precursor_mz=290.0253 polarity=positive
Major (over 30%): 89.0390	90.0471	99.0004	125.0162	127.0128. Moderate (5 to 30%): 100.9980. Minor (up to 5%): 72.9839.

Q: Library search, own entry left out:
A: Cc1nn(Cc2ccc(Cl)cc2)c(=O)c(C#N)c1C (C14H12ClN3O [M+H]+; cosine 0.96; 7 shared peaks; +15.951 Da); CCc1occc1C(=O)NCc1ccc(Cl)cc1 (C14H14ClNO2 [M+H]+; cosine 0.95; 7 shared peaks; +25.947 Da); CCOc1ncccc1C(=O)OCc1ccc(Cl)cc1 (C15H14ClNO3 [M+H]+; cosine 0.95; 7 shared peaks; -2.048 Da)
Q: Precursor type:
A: [M+H]+
Q: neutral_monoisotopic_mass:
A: 289.0176
Q: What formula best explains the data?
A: C11H12ClNO4S
Q: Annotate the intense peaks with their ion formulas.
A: 125.0162 C7H6Cl+, 90.0471 C7H6+, 89.0390 C7H5+
Q: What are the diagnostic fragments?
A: 125.0162 = chlorobenzyl
Q: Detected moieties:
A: carboxylic acid; sulfonamide; benzene ring; aryl chloride
Q: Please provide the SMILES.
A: Cc1cc(S(=O)(=O)N2CCC2C(=O)O)ccc1Cl
Q: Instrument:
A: Bruker timsTOF Pro 2
Q: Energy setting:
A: 60 eV
Q: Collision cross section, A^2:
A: 158.6
